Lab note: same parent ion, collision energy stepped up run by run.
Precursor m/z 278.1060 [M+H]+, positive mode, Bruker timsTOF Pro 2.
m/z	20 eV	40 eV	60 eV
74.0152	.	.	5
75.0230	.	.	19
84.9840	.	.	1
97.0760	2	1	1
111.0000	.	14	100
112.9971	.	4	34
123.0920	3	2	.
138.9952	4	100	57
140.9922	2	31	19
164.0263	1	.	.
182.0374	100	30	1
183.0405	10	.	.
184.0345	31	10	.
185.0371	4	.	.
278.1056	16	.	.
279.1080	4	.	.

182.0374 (C9H9ClNO+) rules the low-energy spectrum, and 111.0000 (C6H4Cl+) rules the high-energy one.
Neutral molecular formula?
C14H16ClN3O
Molecular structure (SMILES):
Cc1cc(C)n(CCNC(=O)c2ccccc2Cl)n1
